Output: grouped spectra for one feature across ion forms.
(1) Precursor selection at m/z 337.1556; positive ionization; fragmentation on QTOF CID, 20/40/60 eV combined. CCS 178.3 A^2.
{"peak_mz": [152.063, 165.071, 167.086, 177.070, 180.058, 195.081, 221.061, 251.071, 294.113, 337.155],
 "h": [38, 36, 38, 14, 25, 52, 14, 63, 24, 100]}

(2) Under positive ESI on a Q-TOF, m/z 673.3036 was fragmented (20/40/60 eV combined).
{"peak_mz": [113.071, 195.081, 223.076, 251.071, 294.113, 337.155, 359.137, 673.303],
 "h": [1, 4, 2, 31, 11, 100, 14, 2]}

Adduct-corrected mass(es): 336.1483 from 337.1556 as [M+H]+; 336.1482 from 673.3036 as [2M+H]+.
- Elemental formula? C20H20N2O3
- What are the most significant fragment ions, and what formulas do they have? from the [2M+H]+ precursor, 337.155 C20H21N2O3+, 294.113 C18H16NO3+, 251.071 C16H11O3+, 195.081 C14H11O+
- Can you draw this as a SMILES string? COc1ccccc1-c1cccc2cc(C(=O)N3CCNCC3)oc12
- Proposed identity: 1-[7-(2-methoxyphenyl)-1-benzofuran-2-carbonyl]piperazine
